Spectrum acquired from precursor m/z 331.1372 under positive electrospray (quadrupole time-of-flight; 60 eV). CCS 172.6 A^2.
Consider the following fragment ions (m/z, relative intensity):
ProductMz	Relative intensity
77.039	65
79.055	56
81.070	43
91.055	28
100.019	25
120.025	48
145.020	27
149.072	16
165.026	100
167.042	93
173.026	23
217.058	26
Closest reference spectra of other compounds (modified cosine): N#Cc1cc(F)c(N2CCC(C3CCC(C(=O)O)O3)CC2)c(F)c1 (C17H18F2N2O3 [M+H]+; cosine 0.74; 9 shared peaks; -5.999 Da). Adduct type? [M+H]+. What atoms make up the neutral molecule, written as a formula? C17H16F2N4O. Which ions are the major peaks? 167.042 C8H5F2N2+, 165.026 C8H3F2N2+, 77.039 C6H5+. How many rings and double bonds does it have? 11. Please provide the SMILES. Cc1nnc(C2CC23CCN(c2c(F)cc(C#N)cc2F)CC3)o1.
